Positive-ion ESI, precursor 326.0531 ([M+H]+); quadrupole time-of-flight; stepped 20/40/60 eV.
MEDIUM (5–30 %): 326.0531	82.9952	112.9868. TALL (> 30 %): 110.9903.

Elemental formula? C14H13ClFN3OS
Known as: 1-(5-chloro-3-fluoropyridin-2-yl)-4-(thiophene-3-carbonyl)piperazine
What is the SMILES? O=C(c1ccsc1)N1CCN(c2ncc(Cl)cc2F)CC1
